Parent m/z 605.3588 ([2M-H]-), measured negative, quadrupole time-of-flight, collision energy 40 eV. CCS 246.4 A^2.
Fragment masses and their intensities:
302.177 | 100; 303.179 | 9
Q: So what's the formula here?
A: C18H25NO3
